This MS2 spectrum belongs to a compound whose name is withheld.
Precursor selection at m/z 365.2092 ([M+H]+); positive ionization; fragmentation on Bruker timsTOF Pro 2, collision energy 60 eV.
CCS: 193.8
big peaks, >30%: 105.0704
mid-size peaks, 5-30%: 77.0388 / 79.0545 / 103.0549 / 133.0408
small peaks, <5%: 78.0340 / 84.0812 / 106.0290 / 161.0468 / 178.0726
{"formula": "C20H24N6O", "name": "3-methyl-N-[1-(1-phenylethyl)piperidin-4-yl]-3H-[1,2,3]triazolo[4,5-b]pyridine-6-carboxamide", "smiles": "CC(c1ccccc1)N1CCC(NC(=O)c2cnc3c(c2)nnn3C)CC1"}
